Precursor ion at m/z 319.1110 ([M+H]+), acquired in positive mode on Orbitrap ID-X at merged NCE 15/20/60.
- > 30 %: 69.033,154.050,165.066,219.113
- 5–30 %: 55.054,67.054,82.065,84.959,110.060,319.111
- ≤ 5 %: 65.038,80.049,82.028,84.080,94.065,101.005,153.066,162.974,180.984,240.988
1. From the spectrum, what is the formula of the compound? C16H18N2O3S
2. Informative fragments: 84.080 = tetrahydropyridinium (piperidine type)
3. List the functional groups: amide, piperidine, thiophene
4. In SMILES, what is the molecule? O=C(c1cc(C2CC2)on1)N1CCC(Oc2ccsc2)CC1
